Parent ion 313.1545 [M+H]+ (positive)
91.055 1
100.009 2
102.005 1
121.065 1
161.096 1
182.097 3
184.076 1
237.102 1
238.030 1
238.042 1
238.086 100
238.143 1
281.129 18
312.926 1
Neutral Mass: 312.1474
Formula: C18H20N2O3
Neutral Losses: CH4O (methanol) to 281.129
Smiles: COCCNC(=O)c1cccc(NC(=O)Cc2ccccc2)c1
Instrument: Orbitrap ID-X
Collision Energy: NCE 30
